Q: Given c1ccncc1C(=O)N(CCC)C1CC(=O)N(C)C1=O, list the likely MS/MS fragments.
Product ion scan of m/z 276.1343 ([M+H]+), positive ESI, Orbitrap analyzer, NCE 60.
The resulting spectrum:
strong:
106.0290	78.0340
medium:
112.0396	108.0447	96.0446	84.0445	80.0496	79.0418	51.0230
weak:
147.0557	135.0559	123.0557	105.0451	66.0339	56.0496	53.0387
